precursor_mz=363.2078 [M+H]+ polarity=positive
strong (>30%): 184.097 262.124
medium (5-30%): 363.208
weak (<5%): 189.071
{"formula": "C20H27FN2O3", "fragments": "262.124 C15H17FNO2+, 184.097 C9H14NO3+", "smiles": "CC1Cc2cc(F)ccc2C(C)N1C(=O)CCC(=O)N1CCC(O)CC1", "instrument": "Orbitrap ID-X", "collision_energy": "NCE 15"}
